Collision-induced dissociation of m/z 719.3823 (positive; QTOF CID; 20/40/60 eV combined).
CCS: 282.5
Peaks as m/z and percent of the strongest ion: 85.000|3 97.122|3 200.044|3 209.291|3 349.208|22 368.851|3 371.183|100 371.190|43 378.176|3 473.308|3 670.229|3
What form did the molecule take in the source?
[2M+Na]+
Candidate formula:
C21H24N4O
